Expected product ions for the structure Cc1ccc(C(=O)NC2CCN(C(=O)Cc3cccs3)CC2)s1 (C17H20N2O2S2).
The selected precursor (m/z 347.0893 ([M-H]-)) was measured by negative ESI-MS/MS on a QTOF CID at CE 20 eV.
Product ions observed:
[
97.0115 15
122.9902 6
223.0909 100
249.0699 45
347.0888 33
]
